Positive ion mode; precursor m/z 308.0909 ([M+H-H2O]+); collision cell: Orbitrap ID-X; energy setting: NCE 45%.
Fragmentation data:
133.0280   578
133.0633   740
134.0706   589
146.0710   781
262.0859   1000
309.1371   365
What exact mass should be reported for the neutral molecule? 325.0950
Label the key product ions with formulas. 262.0859 C17H12NO2+, 133.0280 C8H5O2+
In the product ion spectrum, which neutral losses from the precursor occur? CH2O2 (formic acid (or H2O + CO)) to 262.0859
Formula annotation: C18H15NO5
Predicted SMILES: C(=O)(O)c1ccccc1NC(=O)C1(C)Cc2ccccc2C(=O)O1
